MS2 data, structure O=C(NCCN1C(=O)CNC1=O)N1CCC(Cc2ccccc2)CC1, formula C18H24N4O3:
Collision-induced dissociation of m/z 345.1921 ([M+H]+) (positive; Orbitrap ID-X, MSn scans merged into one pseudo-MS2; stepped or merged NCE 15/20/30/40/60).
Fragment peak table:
{"ions": [[56.0130, 4, "C2H2NO+"], [65.0385, 18, "C5H5+"], [84.0807, 6, "C5H10N+"], [91.0541, 96, "C7H7+"], [99.0551, 7, "C4H7N2O+"], [105.0334, 5, "C7H5O+"], [115.0542, 4, "C9H7+"], [117.0698, 22, "C9H9+"], [123.0438, 3], [126.0661, 7, "C5H8N3O+"], [127.0500, 13, "C5H7N2O2+"], [128.0619, 3, "C10H8+"], [129.0697, 4, "C10H9+"], [131.0854, 5, "C10H11+"], [157.1012, 3, "C12H13+"], [159.1169, 3, "C12H15+"], [170.0561, 9, "C6H8N3O3+"], [176.1434, 100, "C12H18N+"], [202.1227, 64, "C13H16NO+"], [345.1919, 33, "C18H25N4O3+"]]}
